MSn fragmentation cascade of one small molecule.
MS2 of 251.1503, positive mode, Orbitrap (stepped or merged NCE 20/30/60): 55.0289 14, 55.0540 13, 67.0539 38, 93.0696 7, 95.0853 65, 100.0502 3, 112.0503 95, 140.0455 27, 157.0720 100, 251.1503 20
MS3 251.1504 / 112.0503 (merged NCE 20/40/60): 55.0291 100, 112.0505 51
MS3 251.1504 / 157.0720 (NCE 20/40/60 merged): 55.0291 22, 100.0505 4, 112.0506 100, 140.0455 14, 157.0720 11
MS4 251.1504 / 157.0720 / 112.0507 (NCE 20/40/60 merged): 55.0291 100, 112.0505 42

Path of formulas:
C12H19N4O2+, minus C8H13NO gives C4H6N3O+
C12H19N4O2+, minus C7H10 gives C5H9N4O2+, minus CH3NO gives C4H6N3O+
Q: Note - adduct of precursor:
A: [M+H-H2O]+
Q: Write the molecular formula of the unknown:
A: C12H20N4O3
Q: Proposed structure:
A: Cn1cnn(CC(=O)NCC2(O)CCCCC2)c1=O
